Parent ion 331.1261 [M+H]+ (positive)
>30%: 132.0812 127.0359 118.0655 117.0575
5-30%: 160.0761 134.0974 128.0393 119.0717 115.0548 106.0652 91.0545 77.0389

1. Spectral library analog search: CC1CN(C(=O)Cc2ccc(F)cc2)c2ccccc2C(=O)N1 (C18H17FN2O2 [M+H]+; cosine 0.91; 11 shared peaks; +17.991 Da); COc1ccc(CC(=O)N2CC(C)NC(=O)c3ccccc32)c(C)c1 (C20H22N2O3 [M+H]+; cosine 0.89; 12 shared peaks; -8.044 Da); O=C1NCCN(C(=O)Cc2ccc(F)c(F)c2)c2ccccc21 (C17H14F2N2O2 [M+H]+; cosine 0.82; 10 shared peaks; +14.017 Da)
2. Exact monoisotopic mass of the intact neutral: 330.1180
3. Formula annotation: C18H16F2N2O2
4. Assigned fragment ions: 127.0359 C7H5F2+, 118.0655 C8H8N+, 117.0575 C8H7N+
5. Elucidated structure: N1C(=O)c2ccccc2N(C(=O)Cc2c(F)cccc2F)CC1C
6. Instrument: Bruker timsTOF Pro 2
7. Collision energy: 60 eV
8. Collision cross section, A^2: 167.6
